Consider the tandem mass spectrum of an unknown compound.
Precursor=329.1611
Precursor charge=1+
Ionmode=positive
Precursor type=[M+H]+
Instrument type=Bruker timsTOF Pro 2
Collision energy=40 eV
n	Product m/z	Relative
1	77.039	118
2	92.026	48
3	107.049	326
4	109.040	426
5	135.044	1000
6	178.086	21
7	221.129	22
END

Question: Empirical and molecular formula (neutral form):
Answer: C17H20N4O3
Question: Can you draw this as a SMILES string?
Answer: COc1cccc(C(=O)N2CCN(C(=O)c3nc[nH]c3C)CC2)c1
